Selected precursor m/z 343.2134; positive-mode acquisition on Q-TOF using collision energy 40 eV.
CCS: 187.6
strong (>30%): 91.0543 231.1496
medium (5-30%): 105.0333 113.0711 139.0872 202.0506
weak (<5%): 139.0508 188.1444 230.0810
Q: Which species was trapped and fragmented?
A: [M+H]+
Q: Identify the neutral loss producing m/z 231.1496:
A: C5H8N2O
Q: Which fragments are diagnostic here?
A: 91.0543 = benzyl/tropylium
Q: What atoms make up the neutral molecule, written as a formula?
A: C19H26N4O2
Q: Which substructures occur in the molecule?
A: tertiary amine, urea, benzene ring, piperidine
Q: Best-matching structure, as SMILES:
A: Cc1nc(NC(=O)NCC2CCN(Cc3ccccc3)CC2)oc1C
Q: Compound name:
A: 1-[(1-benzylpiperidin-4-yl)methyl]-3-(4,5-dimethyl-1,3-oxazol-2-yl)urea
